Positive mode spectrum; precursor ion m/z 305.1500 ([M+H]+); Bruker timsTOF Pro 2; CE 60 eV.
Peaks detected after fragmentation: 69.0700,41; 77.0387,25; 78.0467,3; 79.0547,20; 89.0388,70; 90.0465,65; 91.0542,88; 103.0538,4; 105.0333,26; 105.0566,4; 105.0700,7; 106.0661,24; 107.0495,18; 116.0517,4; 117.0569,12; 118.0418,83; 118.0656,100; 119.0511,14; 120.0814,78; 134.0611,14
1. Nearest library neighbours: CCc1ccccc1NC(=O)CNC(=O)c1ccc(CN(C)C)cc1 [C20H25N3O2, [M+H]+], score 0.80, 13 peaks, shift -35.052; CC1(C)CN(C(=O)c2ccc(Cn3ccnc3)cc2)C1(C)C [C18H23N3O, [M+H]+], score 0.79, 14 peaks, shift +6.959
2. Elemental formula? C16H20N2O4
3. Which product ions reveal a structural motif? 105.0333 = benzoyl, 91.0542 = benzyl/tropylium, 77.0387 = phenyl
4. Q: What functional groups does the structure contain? carboxylic acid; amide; benzene ring
5. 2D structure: C1CCCC1C(=O)NCc1ccc(C(=O)NCC(=O)O)cc1
6. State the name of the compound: 2-({4-[(cyclopentylformamido)methyl]phenyl}formamido)acetic acid
